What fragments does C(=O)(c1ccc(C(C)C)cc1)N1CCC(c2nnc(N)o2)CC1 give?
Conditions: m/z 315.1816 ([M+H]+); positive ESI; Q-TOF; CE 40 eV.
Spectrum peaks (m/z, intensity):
147.0813 100 C10H11O+
91.0550 17 C7H7+
119.0861 12 C9H11+
117.0707 3 C9H9+
132.0577 2
